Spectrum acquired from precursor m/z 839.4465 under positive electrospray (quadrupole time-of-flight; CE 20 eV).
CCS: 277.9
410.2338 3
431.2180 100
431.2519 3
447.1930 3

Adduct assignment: [2M+Na]+. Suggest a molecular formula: C22H28N6O2.
